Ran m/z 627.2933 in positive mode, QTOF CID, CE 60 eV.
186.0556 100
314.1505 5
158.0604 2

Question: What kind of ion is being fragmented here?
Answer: [2M+H]+
Question: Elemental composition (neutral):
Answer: C17H19N3O3
Question: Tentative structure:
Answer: CC1CN(C(=O)c2cn(C)c(=O)c3ccccc23)CC1C(N)=O
